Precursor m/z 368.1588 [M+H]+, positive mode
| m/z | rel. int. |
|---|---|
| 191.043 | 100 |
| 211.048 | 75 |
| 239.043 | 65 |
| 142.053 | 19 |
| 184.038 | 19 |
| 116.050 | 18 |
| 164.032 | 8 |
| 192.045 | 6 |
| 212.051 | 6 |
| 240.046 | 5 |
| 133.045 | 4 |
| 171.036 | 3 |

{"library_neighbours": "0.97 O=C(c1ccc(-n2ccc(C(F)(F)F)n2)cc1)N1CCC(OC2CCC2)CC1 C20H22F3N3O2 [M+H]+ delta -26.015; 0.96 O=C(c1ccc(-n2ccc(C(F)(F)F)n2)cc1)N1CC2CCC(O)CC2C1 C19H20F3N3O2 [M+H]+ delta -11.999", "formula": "C18H20F3N3O2", "rdbe": "9", "name": "4-methyl-1-{4-[3-(trifluoromethyl)-1H-pyrazol-1-yl]benzoyl}azepan-4-ol", "smiles": "CC1(O)CCCN(C(=O)c2ccc(-n3ccc(C(F)(F)F)n3)cc2)CC1", "instrument": "Bruker timsTOF Pro 2", "collision_energy": "60 eV", "ccs": "189.3"}
